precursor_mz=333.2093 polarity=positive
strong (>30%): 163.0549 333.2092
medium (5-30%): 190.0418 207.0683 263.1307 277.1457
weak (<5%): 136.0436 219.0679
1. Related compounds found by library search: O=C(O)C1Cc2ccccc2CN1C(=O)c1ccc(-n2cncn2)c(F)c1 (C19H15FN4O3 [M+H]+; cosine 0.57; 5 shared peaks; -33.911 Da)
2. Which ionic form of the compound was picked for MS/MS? [M+H]+
3. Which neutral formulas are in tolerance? C15H26F2N4O2 (-1.1 ppm), C10H27ClF2N8 (+1.5 ppm), C18H25FN4O (+2.4 ppm), C15H29FN4OS (-7.8 ppm); 22 CHNOPSFCl formulas within 10 ppm
4. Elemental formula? C18H25FN4O
5. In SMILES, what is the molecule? CC(C)CN(CC(C)(C)C)C(=O)c1ccc(-n2cncn2)c(F)c1
6. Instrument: Bruker timsTOF Pro 2
7. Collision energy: 20/40/60 eV combined
8. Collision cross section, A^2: 193.5
